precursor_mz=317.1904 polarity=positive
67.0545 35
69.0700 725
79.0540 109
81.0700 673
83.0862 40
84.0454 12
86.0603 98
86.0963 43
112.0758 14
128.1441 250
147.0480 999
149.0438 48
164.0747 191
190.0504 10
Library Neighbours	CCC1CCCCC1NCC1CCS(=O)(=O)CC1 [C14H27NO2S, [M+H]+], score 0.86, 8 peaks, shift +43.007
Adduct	[M+H]+
Neutral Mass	316.1821
Formula	C15H28N2O3S
Fragments	164.0747 C6H14NO2S+, 147.0480 C6H11O2S+, 128.1441 C8H18N+, 86.0963 C5H12N+, 86.0603 C4H8NO+, 81.0700 C6H9+, 79.0540 C6H7+, 69.0700 C5H9+
Smiles	C1(CNC(=O)N(CC2CCC2)C(C)C)CCS(=O)(=O)CC1
Instrument	Bruker timsTOF Pro 2
Collision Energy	40 eV
Ccs	176.6
